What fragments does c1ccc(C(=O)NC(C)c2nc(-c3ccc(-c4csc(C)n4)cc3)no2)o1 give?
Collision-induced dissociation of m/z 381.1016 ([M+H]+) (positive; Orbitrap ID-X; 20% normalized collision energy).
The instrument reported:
[381.102] 1.000 [C19H17N4O3S+]
[216.059] 0.160 [C11H10N3S+]
[201.048] 0.110
[166.050] 0.037
[138.055] 0.282 [C7H8NO2+]
[95.013] 0.062 [C5H3O2+]
